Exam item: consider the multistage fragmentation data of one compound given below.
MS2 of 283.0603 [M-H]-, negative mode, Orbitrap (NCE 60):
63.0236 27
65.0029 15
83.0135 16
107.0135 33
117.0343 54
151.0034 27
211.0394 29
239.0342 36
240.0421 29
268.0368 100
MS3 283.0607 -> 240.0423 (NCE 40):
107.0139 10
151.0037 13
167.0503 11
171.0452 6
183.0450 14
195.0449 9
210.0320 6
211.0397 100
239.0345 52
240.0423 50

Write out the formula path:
C16H11O5- -(C2H3O)-> C14H8O4-
Formula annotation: C16H12O5. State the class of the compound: Phenylpropanoids and polyketides > Flavonoids > O-methylated flavonoids. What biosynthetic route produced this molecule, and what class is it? Shikimates and Phenylpropanoids; Flavonoids. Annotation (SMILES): COc1cc(O)c2c(=O)cc(-c3ccc(O)cc3)oc2c1. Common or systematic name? Genkwanin.
